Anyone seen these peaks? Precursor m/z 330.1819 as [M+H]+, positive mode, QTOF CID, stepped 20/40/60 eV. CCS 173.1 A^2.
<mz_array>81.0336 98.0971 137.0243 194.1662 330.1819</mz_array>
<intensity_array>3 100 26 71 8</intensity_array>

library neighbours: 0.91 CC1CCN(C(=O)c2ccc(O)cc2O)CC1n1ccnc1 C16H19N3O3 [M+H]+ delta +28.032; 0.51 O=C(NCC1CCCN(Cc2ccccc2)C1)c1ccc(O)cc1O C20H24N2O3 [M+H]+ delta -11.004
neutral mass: 329.1739
formula: C18H23N3O3
fragments: 194.1662 C11H20N3+, 137.0243 C7H5O3+, 98.0971 C6H12N+
smiles: Cc1cc(C)n(CC2CCN(C(=O)c3c(O)cccc3O)CC2)n1
